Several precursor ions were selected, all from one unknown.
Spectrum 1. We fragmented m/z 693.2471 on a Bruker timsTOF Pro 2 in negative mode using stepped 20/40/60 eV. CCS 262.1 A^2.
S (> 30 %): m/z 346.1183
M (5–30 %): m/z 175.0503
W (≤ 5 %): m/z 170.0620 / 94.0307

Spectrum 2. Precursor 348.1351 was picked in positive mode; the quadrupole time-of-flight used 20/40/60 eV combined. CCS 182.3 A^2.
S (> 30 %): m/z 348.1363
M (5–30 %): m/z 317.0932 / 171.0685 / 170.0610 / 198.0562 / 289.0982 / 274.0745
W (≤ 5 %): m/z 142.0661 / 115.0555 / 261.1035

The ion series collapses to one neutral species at 347.1272 from 693.2471 as [2M-H]-, 347.1278 from 348.1351 as [M+H]+.
1. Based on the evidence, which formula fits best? C20H17N3O3
2. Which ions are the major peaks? from the [M+H]+ precursor, 317.0932 C19H13N2O3+; 289.0982 C18H13N2O2+; 198.0562 C12H8NO2+; 171.0685 C11H9NO+; 170.0610 C11H8NO+
3. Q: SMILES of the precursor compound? CNC(=O)c1cccc(NC(=O)c2cccc(Oc3ccncc3)c2)c1
4. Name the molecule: N-methyl-3-[3-(pyridin-4-yloxy)benzamido]benzamide
